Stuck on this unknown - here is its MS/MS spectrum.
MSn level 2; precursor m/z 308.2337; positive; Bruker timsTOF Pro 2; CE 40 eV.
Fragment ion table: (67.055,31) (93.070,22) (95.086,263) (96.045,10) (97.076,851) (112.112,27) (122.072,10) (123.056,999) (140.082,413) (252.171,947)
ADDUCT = [M+H]+
FORMULA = C17H29N3O2
SMILES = Cc1nn(C(C)(C)C)c(C)c1C(=O)NC1CCC(CO)CC1
